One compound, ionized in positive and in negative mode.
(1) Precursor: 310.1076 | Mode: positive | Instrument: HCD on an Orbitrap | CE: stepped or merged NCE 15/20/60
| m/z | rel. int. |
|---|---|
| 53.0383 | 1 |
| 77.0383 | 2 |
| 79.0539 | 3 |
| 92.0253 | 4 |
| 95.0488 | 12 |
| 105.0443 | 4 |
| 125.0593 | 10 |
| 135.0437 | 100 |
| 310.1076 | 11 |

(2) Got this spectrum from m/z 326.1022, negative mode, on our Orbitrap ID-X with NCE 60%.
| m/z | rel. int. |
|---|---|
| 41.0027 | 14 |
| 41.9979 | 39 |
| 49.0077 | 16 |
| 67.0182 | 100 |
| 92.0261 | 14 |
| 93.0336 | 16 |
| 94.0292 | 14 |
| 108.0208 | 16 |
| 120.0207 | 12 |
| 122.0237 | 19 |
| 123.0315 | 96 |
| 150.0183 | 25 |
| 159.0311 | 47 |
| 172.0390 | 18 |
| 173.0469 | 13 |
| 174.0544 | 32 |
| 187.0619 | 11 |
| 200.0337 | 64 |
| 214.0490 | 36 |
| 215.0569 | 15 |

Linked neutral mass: 327.1109 from 310.1076 as [M+H-H2O]+, 327.1095 from 326.1022 as [M-H]-
Based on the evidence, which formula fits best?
C18H17NO5
Key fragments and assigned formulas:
from the [M+H-H2O]+ precursor, 135.0437 C8H7O2+; 95.0488 C6H7O+; 92.0253 C6H4O+
Proposed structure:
COc1ccc(C(=O)NCC(O)(c2ccoc2)c2ccco2)cc1
